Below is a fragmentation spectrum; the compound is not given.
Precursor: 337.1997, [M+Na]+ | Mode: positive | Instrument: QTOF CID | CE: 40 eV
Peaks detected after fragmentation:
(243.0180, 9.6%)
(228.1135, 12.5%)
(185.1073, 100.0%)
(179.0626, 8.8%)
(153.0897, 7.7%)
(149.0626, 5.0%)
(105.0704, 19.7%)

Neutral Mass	314.2107
Precursor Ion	C18H26N4NaO+
Fragments	185.1073 C12H13N2+
Formula	C18H26N4O
Rdbe	8
Groups	methoxy, secondary amine, aniline nitrogen, benzene ring, piperidine, pyrazole
Name	N-[(3,5-dimethyl-1H-pyrazol-4-yl)methyl]-1-(3-methoxyphenyl)piperidin-4-amine
Smiles	COc1cccc(N2CCC(NCc3c(C)n[nH]c3C)CC2)c1
